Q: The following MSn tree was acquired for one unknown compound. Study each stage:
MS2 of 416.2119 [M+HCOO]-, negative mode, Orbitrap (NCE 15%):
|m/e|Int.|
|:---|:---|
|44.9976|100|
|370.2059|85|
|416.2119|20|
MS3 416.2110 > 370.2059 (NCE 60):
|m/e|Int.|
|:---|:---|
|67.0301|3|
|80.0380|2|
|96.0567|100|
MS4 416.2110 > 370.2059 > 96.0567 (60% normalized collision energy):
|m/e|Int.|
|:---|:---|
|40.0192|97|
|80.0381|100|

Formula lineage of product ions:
C18H28F2N5O4- -(CH2O2)-> C17H26F2N5O2- -(C13H20F2N2O2)-> C4H6N3-
formula: C17H27F2N5O2
smiles: O=C(NCc1nccn1C(F)F)NCC1(N2CCOCC2)CCCCC1
